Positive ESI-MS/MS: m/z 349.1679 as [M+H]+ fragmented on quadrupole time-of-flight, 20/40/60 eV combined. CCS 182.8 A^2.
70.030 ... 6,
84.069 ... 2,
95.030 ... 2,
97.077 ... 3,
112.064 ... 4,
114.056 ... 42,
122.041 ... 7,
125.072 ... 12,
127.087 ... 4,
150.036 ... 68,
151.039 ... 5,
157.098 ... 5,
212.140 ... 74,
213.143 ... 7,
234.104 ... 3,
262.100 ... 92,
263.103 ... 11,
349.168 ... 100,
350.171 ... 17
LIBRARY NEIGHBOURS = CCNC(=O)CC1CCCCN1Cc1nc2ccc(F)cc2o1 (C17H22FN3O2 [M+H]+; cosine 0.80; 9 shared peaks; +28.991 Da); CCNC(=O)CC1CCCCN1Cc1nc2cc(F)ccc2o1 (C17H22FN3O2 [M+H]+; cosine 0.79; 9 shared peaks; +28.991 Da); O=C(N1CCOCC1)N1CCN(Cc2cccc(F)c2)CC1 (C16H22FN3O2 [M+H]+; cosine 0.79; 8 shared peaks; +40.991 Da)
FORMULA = C17H21FN4O3
FRAGMENTS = 262.100 C13H13FN3O2+; 150.036 C8H5FNO+; 114.056 C5H8NO2+
SMILES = O=C(N1CCOCC1)N1CCN(Cc2nc3ccc(F)cc3o2)CC1
